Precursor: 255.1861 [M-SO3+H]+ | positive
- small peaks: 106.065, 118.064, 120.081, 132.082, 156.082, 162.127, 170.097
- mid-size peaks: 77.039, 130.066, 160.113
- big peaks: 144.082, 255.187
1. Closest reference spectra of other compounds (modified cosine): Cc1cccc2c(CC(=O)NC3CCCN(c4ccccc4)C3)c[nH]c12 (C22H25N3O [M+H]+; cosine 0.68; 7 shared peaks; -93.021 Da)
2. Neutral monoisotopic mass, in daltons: 334.1351
3. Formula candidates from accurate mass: C17H22N2O3S (+1.6 ppm), C10H16F6N6 (+4.7 ppm), C12H22F4N2O2S (+5.5 ppm), C10H25ClFN4O3P (+5.9 ppm), C10H23FN2O9 (-9.3 ppm); 62 CHNOPSFCl formulas within 10 ppm
4. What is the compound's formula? C17H22N2O3S
5. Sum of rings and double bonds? 8
6. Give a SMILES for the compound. COc1ccc(S(=O)(=O)Nc2cc(CN(C)C)ccc2C)cc1
7. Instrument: Bruker timsTOF Pro 2
8. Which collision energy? 20/40/60 eV combined
9. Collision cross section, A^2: 164.4
